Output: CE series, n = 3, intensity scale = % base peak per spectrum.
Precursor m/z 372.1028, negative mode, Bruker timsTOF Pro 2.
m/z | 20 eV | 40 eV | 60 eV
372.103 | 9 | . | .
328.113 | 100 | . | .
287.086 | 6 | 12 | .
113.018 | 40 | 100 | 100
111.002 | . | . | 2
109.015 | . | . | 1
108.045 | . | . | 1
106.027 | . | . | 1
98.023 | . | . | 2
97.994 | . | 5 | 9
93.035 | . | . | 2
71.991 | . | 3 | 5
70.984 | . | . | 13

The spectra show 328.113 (C17H18N3O2S-) as the strongest signal at low energy, with 113.018 (C4H5N2S-) taking its place at high energy.
Adduct: [M-H]-
Fragments: 328.113 C17H18N3O2S-; 113.018 C4H5N2S-
Formula: C18H19N3O4S
Smiles: CC(c1ccccc1)N1CC(C(=O)NCc2nc(C(=O)O)cs2)CC1=O
